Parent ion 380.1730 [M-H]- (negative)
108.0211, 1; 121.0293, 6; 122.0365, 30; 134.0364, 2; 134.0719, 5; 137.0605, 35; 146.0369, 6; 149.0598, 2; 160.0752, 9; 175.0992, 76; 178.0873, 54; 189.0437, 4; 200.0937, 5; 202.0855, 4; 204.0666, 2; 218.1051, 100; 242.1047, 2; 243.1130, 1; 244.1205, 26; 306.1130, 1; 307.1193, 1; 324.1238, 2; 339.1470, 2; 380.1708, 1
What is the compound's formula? C20H23N5O3
RDB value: 12
Connectivity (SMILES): c1(C(=O)NC2COc3cc(OC)ccc3C2)cc(-c2c(C)nn(C)c2C)n[nH]1
Which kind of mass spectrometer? Bruker timsTOF Pro 2
CE: 40 eV
Collision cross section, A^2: 209.2
